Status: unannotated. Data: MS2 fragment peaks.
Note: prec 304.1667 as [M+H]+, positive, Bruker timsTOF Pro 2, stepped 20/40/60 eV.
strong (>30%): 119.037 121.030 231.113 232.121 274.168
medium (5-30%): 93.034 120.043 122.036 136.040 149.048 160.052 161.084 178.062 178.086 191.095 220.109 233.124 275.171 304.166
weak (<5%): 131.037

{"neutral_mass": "303.1583", "fragments": "220.109 C11H14N3O2+, 178.062 C8H8N3O2+, 160.052 C8H6N3O+", "formula": "C16H21N3O3", "smiles": "CCCCC(=O)Nc1nonc1-c1ccc(OC(C)C)cc1"}
